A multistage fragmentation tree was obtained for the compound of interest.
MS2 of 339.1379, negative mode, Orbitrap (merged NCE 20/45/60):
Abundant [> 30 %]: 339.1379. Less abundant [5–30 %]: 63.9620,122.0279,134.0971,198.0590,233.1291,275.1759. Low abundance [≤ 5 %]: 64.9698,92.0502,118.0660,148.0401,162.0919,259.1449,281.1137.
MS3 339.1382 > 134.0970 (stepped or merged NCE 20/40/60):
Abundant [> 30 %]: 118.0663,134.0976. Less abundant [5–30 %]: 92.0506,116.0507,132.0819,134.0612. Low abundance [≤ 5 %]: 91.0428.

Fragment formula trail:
C16H23N2O4S- -(C7H11NO4S)-> C9H12N-
Adduct: [M-H]-
Formula: C16H24N2O4S
Smiles: CC(C)NS(=O)(=O)c1ccc(C(=O)N2CCC(C)C(O)C2)cc1
